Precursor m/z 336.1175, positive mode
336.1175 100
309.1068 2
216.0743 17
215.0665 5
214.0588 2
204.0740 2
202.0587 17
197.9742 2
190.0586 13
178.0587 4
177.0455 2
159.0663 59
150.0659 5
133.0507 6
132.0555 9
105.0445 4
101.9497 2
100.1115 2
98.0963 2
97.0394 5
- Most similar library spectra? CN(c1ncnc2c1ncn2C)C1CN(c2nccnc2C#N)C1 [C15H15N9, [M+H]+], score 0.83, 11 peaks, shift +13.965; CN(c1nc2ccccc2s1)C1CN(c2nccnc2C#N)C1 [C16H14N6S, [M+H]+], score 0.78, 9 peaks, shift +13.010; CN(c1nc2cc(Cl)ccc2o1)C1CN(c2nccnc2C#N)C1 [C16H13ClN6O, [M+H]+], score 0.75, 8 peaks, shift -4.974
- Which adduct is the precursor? [M+H]+
- Deduce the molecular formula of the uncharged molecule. C14H12F3N7
- Report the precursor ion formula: C14H13F3N7+
- Peak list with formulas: 216.0743 C9H9F3N3+, 202.0587 C8H7F3N3+, 190.0586 C7H7F3N3+, 159.0663 C8H7N4+, 132.0555 C7H6N3+
- Best-matching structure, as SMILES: CN(c1nccc(C(F)(F)F)n1)C1CN(c2nccnc2C#N)C1
- MS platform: Orbitrap ID-X
- CE: merged NCE 20/45/60
